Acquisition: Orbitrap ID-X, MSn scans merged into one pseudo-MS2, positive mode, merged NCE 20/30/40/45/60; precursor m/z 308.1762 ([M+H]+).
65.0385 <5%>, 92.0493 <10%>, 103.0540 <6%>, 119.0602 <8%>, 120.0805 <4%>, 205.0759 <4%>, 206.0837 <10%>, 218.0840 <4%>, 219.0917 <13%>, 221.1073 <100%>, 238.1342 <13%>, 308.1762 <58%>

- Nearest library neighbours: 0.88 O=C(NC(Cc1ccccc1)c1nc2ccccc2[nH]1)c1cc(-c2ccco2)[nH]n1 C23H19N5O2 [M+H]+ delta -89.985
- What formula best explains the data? C19H21N3O
- Give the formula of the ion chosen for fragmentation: C19H22N3O+
- Annotate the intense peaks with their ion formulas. 238.1342 C15H16N3+, 221.1073 C15H13N2+, 219.0917 C15H11N2+, 218.0840 C15H10N2+, 120.0805 C8H10N+, 119.0602 C7H7N2+, 103.0540 C8H7+, 92.0493 C6H6N+
- Assigned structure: CC(C)C(=O)NC(Cc1ccccc1)c1nc2ccccc2[nH]1
